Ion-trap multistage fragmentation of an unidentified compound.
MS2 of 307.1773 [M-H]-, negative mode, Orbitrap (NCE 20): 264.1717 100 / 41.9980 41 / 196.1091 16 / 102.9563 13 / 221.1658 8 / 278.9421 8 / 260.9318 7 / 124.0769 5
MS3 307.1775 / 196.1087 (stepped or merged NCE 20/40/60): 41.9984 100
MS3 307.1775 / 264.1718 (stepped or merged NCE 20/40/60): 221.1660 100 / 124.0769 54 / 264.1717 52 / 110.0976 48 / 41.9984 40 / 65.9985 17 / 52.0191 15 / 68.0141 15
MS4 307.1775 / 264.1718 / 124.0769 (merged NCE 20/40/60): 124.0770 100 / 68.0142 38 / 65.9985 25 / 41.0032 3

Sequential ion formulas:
C15H23N4O3-, minus C6H9NO gives C9H14N3O2-
C15H23N4O3-, minus CHNO gives C14H22N3O2-, minus C7H12N2O gives C7H10NO-
{"formula": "C15H24N4O3", "smiles": "CC(C)(C)n1cc(CNC(=O)NCC2CCC2)c(=O)[nH]c1=O"}
